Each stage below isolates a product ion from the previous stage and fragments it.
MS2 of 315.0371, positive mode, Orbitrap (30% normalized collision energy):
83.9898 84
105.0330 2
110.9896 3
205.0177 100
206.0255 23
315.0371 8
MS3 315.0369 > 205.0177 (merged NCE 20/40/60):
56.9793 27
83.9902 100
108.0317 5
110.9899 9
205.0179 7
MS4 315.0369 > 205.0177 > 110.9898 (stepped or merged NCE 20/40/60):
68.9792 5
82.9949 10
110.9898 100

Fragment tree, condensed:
C14H11N4OS2+ -(C6H6S)-> C8H5N4OS+
ADDUCT: [M+H]+
FORMULA: C14H10N4OS2
SMILES: c1ccc(SCc2nnc3sc(-c4ccco4)nn23)cc1
